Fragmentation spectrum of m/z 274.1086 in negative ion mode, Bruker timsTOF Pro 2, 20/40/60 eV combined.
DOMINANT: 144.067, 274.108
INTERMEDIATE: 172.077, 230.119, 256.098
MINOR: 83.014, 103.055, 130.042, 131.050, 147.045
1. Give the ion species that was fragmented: [M-H]-
2. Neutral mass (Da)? 275.1158
3. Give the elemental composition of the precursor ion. C15H16NO4-
4. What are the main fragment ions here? 256.098 C15H14NO3-, 230.119 C14H16NO2-, 172.077 C11H10NO-, 144.067 C6H10NO3-, 131.050 C9H7O-, 130.042 C9H6O-, 83.014 C4H3O2-
5. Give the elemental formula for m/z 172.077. C11H10NO-
6. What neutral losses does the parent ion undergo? H2O (water) to 256.098, CO2 (carbon dioxide) to 230.119
7. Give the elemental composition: C15H17NO4
8. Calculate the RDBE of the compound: 8
9. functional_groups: carboxylic acid; amide; benzene ring; morpholine
10. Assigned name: 2-(4-{bicyclo[4.2.0]octa-1,3,5-triene-7-carbonyl}morpholin-3-yl)acetic acid
11. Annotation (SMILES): O=C(O)CC1COCCN1C(=O)C1Cc2ccccc21
